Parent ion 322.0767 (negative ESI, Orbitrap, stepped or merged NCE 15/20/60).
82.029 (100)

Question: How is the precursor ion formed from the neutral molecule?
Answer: [M-H]-
Question: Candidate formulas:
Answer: C7H17Cl2F2N7O (0.0 ppm), C8H14F5N5OS (+0.2 ppm), C15H15ClFN3O2 (+0.9 ppm), C14H15FN3O3P (+1.5 ppm), C11H13F4N5S (+3.7 ppm); 32 CHNOPSFCl formulas within 5 ppm
Question: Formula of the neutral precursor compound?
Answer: C15H15ClFN3O2
Question: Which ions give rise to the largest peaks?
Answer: 82.029 C4H4NO-
Question: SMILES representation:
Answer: Cc1cc(CNC(=O)NC2CC2c2ccc(Cl)c(F)c2)no1
